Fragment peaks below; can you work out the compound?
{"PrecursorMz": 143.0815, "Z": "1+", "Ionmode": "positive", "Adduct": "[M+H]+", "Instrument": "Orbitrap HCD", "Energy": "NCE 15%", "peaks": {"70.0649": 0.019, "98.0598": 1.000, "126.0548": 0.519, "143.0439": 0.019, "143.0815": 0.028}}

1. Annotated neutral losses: H3N (ammonia) to 126.0548; CH3NO (formamide (or NH3 + CO)) to 98.0598
2. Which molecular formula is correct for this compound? C6H10N2O2
3. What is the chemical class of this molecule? Organic acids and derivatives > Carboxylic acids and derivatives > Amino acids, peptides, and analogues
4. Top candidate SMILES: NC(=O)CN1CCCC1=O
5. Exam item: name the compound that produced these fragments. piracetam
